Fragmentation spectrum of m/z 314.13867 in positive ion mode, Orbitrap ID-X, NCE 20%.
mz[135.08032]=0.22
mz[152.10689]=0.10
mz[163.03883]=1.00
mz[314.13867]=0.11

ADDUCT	[M+H]+
CANDIDATE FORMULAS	C18H19NO4 (0.0 ppm), C9H21FN5O4P (-0.4 ppm), C16H21F2NOS (+0.6 ppm), C19H20FNS (+4.3 ppm); 20 CHNOPSFCl formulas within 5 ppm
FORMULA	C18H19NO4
FRAGMENTS	163.03883 C9H7O3+, 152.10689 C9H14NO+, 135.08032 C9H11O+
CLASS	Phenols
GROUPS	amide; phenol; methoxy; benzene ring
SMILES	COc1ccc(CCNC(=O)C=Cc2ccc(O)c(O)c2)cc1
NAME	N-Caffeoyl O-methyltyramine
